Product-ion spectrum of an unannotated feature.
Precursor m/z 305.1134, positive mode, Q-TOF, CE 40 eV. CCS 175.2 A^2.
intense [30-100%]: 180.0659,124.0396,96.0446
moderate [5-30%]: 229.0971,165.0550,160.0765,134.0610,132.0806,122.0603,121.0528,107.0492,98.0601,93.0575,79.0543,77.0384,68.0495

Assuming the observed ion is [M+H]+, M is 305.1134 - 1.0073 = 304.1061 Da.
50 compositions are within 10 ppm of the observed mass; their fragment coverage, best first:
C15H16N2O5 +0.7 ppm, 100%
C9H17N6O4P +4.1 ppm, 100%
C13H13FN6O2 -7.5 ppm, 100%
Equal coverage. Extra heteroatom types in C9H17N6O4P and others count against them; C15H16N2O5 stands (+0.7 ppm, RDBE 9).
Going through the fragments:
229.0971 C13H13N2O2+, loss of C2H4O3
180.0659 C9H10NO3+, loss of C6H7NO2
124.0396 C6H6NO2+, loss of C9H11NO3
122.0603 C7H8NO+, loss of C8H9NO4
107.0492 C7H7O+, loss of C8H10N2O4
98.0601 C5H8NO+, loss of C10H9NO4
96.0446 C5H6NO+, loss of C10H11NO4
79.0543 C6H7+, loss of C9H10N2O5
68.0495 C4H6N+, loss of C11H11NO5
Substructure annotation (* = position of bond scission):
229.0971 *c1ccc(NC(=O)c2oc(C)nc2C)c(C)c1
180.0659 *Nc1ccc(OCC(=O)O)cc1C
124.0396 *C(=O)c1oc(C)nc1C
122.0603 *Nc1ccc(O*)cc1C
Our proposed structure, Cc1nc(C)c(C(=O)Nc2ccc(OCC(=O)O)cc2C)o1, matches the formula C15H16N2O5.
